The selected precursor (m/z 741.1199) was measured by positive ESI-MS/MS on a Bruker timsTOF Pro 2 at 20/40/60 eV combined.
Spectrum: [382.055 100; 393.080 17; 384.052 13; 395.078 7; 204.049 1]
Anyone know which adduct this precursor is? [2M+Na]+. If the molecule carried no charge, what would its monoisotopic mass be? 359.0650. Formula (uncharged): C18H17NO3S2. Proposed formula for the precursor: C36H34N2NaO6S4+. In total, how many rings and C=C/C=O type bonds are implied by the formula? 11. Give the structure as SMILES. COc1ccc(-c2nc(CS(=O)(=O)c3ccc(C)cc3)cs2)cc1.
